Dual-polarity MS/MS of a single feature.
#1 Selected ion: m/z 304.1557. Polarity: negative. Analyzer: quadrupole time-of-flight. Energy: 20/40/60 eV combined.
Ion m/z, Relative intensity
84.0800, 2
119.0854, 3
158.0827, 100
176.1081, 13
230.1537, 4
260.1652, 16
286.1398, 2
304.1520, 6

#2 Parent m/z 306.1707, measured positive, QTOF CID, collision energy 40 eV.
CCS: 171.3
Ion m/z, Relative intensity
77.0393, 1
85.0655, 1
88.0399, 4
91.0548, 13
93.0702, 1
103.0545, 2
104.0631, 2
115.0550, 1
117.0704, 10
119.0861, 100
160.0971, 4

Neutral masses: 305.1630 from 304.1557 as [M-H]-; 305.1634 from 306.1707 as [M+H]+.
1. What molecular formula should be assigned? C17H23NO4
2. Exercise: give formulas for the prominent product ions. from the [M-H]- precursor, 260.1652 C16H22NO2-, 230.1537 C15H20NO-, 176.1081 C11H14NO-, 158.0827 C7H12NO3-, 119.0854 C9H11-
3. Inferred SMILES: Cc1cccc(C(C)C(=O)N(CC(=O)O)C2CCOCC2)c1
